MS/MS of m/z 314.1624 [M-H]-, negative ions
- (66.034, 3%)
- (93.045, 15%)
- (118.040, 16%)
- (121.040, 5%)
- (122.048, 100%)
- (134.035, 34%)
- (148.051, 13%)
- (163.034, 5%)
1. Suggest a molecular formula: C16H21N5O2
2. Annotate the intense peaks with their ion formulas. 134.035 C6H4N3O-
3. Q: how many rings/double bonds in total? 9
4. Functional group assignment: amide
5. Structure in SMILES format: Cc1cn2nnc(C(=O)NC(C)C3CC4CCC3C4)c2c(=O)[nH]1
6. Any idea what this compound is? N-(1-{bicyclo[2.2.1]heptan-2-yl}ethyl)-6-methyl-4-oxo-4H,5H-[1,2,3]triazolo[1,5-a]pyrazine-3-carboxamide
7. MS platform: Bruker timsTOF Pro 2
8. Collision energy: 60 eV
9. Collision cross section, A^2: 179.7
